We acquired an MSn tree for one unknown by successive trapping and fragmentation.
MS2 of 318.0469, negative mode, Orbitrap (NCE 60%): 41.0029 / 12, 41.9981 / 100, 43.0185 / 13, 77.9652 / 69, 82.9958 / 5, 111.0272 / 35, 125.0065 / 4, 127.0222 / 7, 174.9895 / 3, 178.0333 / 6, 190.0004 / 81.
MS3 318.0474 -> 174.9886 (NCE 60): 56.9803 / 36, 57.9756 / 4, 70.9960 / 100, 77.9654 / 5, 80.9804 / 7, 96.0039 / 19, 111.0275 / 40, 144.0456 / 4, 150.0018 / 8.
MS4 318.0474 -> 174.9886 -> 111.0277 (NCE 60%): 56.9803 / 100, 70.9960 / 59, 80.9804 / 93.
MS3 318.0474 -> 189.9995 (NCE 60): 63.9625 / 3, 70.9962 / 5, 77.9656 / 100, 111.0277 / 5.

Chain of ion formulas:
C12H16NO5S2- -(C6H9NO3)-> C6H7O2S2- -(O2S)-> C6H7S-
C12H16NO5S2- -(C6H8O3)-> C6H8NO2S2-
ADDUCT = [M-H]-
FORMULA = C12H17NO5S2
SMILES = Cc1cc(S(=O)(=O)NC(=O)CC2OCCCO2)sc1C
